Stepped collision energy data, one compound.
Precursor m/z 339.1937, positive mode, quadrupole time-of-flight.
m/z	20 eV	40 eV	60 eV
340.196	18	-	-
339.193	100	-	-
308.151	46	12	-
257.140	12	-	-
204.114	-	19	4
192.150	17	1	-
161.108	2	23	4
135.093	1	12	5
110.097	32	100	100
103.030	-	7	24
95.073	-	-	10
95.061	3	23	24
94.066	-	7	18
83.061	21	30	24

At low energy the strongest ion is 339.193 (C18H23N6O+), but at high energy 110.097 (C7H12N+) outgrows it.
{"adduct": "[M+H]+", "formula": "C18H22N6O", "smiles": "CN1CCCC(CNC(=O)c2ccc(C#N)cn2)C1c1cncn1C"}
